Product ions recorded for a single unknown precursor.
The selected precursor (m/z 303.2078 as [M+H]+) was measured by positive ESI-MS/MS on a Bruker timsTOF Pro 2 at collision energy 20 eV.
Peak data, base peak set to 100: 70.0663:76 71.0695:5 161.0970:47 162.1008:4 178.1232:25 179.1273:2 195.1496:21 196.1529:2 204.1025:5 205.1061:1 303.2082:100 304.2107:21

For [M+H]+ the neutral molecule weighs 303.2078 - 1.0073 = 302.2005.
Elemental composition C18H26N2O2 (+3.6 ppm, RDBE 7), picked from 13 formulas within 10 ppm.
Subformula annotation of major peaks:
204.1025 C12H14NO2+, loss of C6H13N
195.1496 C11H19N2O+, loss of C7H8O
178.1232 C11H16NO+, loss of C7H11NO
161.0970 C11H13O+, loss of C7H14N2O
70.0663 C4H8N+, loss of C14H19NO2; pyrrolinium (proline/pyrrolidine immonium)
Note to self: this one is COc1ccc(C2CCCN2C(=O)NC2CCCCC2)cc1, C18H26N2O2.
